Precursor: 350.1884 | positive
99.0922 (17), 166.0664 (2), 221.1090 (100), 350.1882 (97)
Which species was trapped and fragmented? [M+H]+
Deduce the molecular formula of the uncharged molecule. C18H24FN3O3
Product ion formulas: 221.1090 C12H14FN2O+, 99.0922 C5H11N2+
What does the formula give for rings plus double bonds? 8
Give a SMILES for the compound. C1CCOC1CNC(=O)CN1CCN(C(=O)c2cccc(F)c2)CC1
MS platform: Bruker timsTOF Pro 2
Collision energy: 20 eV
CCS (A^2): 194.4
